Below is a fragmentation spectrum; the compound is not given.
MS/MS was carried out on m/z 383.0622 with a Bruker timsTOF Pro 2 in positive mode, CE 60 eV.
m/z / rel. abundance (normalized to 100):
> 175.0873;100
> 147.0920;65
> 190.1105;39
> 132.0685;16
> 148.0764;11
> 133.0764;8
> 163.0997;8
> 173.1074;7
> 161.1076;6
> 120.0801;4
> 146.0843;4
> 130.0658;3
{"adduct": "[M+H]+", "precursor_ion": "C17H17ClFN2O3S+", "fragments": "190.1105 C11H14N2O+, 173.1074 C11H13N2+, 161.1076 C10H13N2+, 147.0920 C9H11N2+, 146.0843 C9H10N2+, 133.0764 C8H9N2+, 132.0685 C8H8N2+, 120.0801 C8H10N+", "formula": "C17H16ClFN2O3S", "smiles": "CC1CC(=O)N(C)c2ccc(NS(=O)(=O)c3cc(F)ccc3Cl)cc21"}
